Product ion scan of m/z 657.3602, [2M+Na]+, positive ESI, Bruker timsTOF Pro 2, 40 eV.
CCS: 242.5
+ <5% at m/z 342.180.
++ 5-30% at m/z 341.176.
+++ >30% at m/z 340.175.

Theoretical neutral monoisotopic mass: 317.1852
Candidate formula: C16H23N5O2
Ring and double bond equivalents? 8
